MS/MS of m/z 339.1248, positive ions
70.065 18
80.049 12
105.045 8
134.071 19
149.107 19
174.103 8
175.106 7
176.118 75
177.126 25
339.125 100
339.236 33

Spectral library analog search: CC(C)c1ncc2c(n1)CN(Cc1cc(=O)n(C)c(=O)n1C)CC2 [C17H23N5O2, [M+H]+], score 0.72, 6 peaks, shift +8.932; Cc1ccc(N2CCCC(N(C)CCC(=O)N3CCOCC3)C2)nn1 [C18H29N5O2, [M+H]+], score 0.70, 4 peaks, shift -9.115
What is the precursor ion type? [M+Na]+
Monoisotopic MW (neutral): 316.1358
Chemical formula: C16H20N4OS
List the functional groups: lactam, tertiary amine, aniline nitrogen, benzene ring, thiazole
Please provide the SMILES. CN1CCC(N(C)Cc2csc(Nc3ccccc3)n2)C1=O
MS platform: Orbitrap ID-X, MSn scans merged into one pseudo-MS2
Which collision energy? stepped or merged NCE 20/40/45/60
